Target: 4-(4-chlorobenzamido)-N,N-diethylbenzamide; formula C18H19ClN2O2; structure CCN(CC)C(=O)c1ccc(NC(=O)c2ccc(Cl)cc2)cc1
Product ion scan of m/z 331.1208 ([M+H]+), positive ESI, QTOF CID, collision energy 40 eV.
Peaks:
Intense [> 30 %]: 138.9949 [C7H4ClO+], 121.0288
Moderate [5–30 %]: 258.0317 [C14H9ClNO2+], 110.9999 [C6H4Cl+]
Faint [≤ 5 %]: 72.0444 [C3H6NO+], 93.0334
CCS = 186.7
